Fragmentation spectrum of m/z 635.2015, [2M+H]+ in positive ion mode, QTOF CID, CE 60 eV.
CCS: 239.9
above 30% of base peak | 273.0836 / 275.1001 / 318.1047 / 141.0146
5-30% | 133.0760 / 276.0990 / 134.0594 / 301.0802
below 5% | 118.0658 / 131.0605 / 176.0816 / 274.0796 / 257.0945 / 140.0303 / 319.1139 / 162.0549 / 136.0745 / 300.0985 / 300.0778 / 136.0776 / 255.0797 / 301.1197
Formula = C16H13F2N3O2
Groups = amide; urea; benzene ring; aryl fluoride
Smiles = NC(=O)N1CCc2cc(NC(=O)c3c(F)cccc3F)ccc21
